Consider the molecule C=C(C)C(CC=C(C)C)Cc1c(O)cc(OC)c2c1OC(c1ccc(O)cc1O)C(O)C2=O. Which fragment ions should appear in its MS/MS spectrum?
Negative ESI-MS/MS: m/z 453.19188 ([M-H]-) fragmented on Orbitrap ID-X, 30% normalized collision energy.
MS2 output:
strong (>30%): 177.01903 [C9H5O4-] 275.16399 [C17H23O3-] 149.02421 [C8H5O3-]
medium (5-30%): 151.03984 [C8H7O3-] 139.03986 [C7H7O3-] 421.16352 [C25H25O6-]
weak (<5%): 435.17909 [C26H27O6-] 303.15888 [C18H23O4-]
